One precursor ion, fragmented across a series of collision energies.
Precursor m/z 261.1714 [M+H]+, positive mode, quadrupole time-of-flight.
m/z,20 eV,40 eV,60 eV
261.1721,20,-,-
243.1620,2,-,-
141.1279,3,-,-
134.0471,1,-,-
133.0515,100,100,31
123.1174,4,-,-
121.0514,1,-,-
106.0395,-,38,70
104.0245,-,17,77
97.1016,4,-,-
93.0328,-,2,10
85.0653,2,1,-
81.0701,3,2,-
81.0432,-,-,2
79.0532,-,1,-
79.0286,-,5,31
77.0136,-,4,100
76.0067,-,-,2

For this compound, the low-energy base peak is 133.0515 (C6H5N4+) and the high-energy base peak is 77.0136 (C4HN2+).
Anyone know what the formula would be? C14H20N4O
Q: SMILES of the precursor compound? CC(C)(C)C1OCCC1CNc1cnc(C#N)cn1
